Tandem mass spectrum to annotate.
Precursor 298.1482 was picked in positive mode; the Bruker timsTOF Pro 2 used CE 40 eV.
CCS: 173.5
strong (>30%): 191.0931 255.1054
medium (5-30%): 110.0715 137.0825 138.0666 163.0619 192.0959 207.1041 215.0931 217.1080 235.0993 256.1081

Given [M+H]+, one obtains M = 298.1482 - 1.0073 = 297.1409 Da.
Note: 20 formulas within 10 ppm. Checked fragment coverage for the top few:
C13H17F2N5O +2.7 ppm, 89%
C13H25F2NS2 +4.3 ppm, 73%
C12H19N5O4 -9.4 ppm, 48%
The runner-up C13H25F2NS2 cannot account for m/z 137.0825, which C13H17F2N5O explains as C6H9N4+.
Chosen: C13H17F2N5O. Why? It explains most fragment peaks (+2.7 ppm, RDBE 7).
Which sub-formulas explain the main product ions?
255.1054 C11H13F2N4O+, loss of C2H5N
235.0993 C11H12FN4O+, loss of C2H6FN
217.1080 C11H13N4O+, loss of C2H5F2N
215.0931 C11H11N4O+, loss of C2H7F2N
207.1041 C10H12FN4+, loss of C3H6FNO
191.0931 C9H11N4O+, loss of C4H7F2N
163.0619 C7H7N4O+, loss of C6H11F2N
137.0825 C6H9N4+, loss of C7H9F2NO
Compound: O=C(Nc1cnc(N2CCNCC2)nc1)C1CC(F)(F)C1; Formula: C13H17F2N5O
